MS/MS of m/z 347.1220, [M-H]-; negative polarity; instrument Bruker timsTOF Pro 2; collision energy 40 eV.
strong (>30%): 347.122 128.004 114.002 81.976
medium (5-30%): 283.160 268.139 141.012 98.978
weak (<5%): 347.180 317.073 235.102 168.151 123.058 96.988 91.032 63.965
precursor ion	C13H23N4O3S2-
formula	C13H24N4O3S2
smiles	N1(CCC(C)NS(=O)(=O)c2cc(OC)ns2)CCN(C)CC1
